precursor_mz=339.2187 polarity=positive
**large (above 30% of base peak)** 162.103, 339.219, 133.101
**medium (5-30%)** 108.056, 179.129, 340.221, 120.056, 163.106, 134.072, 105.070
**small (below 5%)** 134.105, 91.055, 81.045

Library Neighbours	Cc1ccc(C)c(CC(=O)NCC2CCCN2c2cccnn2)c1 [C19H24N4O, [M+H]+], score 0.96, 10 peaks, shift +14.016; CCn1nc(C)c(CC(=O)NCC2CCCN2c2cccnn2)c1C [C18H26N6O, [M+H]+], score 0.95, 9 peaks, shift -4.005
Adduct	[M+H]+
Neutral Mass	338.2107
Candidate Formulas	C20H26N4O (+2.3 ppm), C14H28F2N4O3 (-4.5 ppm), C15H32FN2O3P (-6.0 ppm), C16H32ClFN2O2 (-6.5 ppm); 24 CHNOPSFCl formulas within 10 ppm
Formula	C20H26N4O
Fragments	179.129 C9H15N4+, 162.103 C9H12N3+, 134.072 C7H8N3+, 133.101 C10H13+, 120.056 C6H6N3+, 108.056 C5H6N3+, 105.070 C8H9+
Smiles	Cc1cc(C)c(CC(=O)NCC2CCCN2c2cccnn2)c(C)c1
Instrument	Bruker timsTOF Pro 2
Collision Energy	stepped 20/40/60 eV
